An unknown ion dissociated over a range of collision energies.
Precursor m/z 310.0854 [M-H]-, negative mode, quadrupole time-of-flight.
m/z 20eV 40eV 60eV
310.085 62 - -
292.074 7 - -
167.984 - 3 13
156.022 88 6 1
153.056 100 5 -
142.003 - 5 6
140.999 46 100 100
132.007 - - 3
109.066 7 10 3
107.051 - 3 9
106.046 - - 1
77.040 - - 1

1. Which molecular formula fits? C15H18ClNO4
2. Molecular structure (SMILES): COc1ccc(Cl)cc1NC(=O)CC1(C(=O)O)CCCC1
